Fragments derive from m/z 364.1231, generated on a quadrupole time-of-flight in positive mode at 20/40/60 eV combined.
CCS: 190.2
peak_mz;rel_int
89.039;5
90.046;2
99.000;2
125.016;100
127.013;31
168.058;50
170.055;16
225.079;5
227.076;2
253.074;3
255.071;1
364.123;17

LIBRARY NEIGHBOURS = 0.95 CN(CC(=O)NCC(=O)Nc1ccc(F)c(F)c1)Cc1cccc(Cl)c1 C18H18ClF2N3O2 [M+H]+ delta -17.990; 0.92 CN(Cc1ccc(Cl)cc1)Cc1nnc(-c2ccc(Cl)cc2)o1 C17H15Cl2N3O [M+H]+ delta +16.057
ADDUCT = [M+H]+
FORMULA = C18H19ClFN3O2
PRECURSOR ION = C18H20ClFN3O2+
FRAGMENTS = 225.079 C11H14ClN2O+, 89.039 C7H5+
SMILES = CN(CC(=O)NCC(=O)Nc1ccc(F)cc1)Cc1ccccc1Cl
